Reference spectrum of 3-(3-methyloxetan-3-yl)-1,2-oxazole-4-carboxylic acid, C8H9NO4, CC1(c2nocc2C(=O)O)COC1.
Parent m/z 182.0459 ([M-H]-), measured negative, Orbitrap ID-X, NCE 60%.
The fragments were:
41.0028   999; 50.0031   103; 68.0137   153
